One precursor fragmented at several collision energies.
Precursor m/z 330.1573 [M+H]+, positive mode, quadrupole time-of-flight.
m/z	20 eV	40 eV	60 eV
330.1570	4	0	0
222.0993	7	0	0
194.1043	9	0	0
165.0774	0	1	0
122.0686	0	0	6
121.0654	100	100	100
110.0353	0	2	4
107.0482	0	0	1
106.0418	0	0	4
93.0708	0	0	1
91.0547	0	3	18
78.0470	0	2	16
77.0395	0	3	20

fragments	121.0654 C8H9O+, 91.0547 C7H7+, 78.0470 C6H6+, 77.0395 C6H5+
formula	C16H19N5O3
name	N-{1-[(4-methoxyphenyl)methyl]-2-oxopyrrolidin-3-yl}-2-methyl-2H-1,2,3-triazole-4-carboxamide
smiles	c1(OC)ccc(CN2CCC(NC(=O)c3cnn(C)n3)C2=O)cc1
